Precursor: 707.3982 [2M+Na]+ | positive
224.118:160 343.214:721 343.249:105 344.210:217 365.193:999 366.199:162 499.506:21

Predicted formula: C19H26N4O2. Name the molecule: 1-[(1R,2R)-2-hydroxycyclohexyl]-3-[3-phenyl-1-(propan-2-yl)-1H-pyrazol-5-yl]urea. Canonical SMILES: CC(C)n1nc(-c2ccccc2)cc1NC(=O)NC1CCCCC1O. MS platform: Bruker timsTOF Pro 2. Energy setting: 40 eV. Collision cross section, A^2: 261.1.
